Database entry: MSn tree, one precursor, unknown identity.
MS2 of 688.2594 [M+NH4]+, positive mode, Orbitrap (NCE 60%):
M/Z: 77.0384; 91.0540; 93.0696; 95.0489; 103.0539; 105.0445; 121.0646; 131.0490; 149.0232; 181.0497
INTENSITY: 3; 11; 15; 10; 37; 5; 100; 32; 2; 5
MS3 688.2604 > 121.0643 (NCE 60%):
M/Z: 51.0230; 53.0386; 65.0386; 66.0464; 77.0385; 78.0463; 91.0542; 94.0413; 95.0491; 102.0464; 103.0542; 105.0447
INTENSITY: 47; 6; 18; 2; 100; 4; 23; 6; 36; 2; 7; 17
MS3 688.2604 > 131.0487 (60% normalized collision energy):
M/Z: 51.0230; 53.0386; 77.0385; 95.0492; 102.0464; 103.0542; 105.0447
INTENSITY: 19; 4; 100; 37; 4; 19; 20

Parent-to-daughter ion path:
C34H42NO14+ -(C26H33NO13)-> C8H9O+
C34H42NO14+ -(C25H35NO13)-> C9H7O+
{"formula": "C34H38O14", "class": "Prenol lipids / Terpene glycosides", "smiles": "COC(=O)C1=COC(OC2OC(CO)C(O)C(O)C2O)C(=CCOC(=O)C=Cc2ccccc2)C1CC(=O)OCCc1ccc(O)cc1"}
